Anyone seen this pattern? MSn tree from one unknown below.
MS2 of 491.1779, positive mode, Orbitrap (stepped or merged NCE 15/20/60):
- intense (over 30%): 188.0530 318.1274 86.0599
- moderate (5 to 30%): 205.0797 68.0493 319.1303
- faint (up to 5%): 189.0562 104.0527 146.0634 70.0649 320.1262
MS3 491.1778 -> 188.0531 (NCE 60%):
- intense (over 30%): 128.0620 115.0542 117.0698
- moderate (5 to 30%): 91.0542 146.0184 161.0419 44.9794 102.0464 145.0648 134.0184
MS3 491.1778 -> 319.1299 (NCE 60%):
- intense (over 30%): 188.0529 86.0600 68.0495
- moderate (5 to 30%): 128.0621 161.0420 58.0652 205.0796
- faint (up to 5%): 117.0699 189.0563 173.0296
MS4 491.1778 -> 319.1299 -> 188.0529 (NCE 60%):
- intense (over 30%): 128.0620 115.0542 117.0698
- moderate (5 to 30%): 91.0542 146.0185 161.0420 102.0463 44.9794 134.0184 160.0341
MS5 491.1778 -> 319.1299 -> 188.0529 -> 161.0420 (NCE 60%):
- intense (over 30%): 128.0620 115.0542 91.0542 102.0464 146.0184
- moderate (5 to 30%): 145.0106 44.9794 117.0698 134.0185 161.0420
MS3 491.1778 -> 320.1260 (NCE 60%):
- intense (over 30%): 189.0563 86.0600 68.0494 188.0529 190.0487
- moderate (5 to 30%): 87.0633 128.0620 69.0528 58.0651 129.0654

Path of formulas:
C23H31N4O4S2+ -(C12H21N3O4S)-> C11H10NS+
{"adduct": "[M+H]+", "formula": "C23H30N4O4S2", "smiles": "CC(=O)NC(C(=O)N1CC(O)CC1C(=O)NCc1ccc(-c2scnc2C)cc1)C(C)(C)S"}
